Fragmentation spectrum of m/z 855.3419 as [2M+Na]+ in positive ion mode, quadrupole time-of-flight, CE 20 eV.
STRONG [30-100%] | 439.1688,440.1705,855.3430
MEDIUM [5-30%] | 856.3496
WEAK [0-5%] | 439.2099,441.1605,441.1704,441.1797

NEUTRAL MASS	416.1770
FORMULA	C22H28N2O4S
